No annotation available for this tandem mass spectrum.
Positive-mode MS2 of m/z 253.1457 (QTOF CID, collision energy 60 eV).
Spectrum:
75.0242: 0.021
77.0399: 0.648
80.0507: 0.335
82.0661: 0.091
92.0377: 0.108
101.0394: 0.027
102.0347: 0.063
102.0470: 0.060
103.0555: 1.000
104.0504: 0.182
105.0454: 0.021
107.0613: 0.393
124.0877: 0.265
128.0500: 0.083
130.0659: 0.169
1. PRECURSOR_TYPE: [M+H]+
2. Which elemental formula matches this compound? C15H16N4
3. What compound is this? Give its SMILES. Cc1cnc(NC(C)c2ccc(C#N)cc2)nc1C
4. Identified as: 4-{1-[(4,5-dimethylpyrimidin-2-yl)amino]ethyl}benzonitrile
